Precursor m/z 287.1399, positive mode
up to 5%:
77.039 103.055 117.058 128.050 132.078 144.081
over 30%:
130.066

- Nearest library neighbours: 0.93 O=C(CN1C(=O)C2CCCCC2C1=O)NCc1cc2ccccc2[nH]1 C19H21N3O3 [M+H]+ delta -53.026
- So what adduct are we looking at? [M+H]+
- Write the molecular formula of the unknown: C16H18N2O3
- In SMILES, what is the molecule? O=C(O)C1CCCN(C(=O)Cn2ccc3ccccc32)C1
- Identity: 1-[2-(1H-indol-1-yl)acetyl]piperidine-3-carboxylic acid
- Which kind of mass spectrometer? Bruker timsTOF Pro 2
- Energy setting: 40 eV
- CCS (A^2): 164.4
